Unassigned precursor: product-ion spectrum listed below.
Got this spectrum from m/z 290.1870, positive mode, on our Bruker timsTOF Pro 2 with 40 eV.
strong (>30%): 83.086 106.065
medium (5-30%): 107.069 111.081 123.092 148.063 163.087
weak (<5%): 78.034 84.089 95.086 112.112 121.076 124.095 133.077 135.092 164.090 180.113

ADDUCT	[M+H]+
FORMULA	C16H23N3O2
SMILES	CC(NC(=O)CNC(=O)C1CCCCC1)c1ccccn1
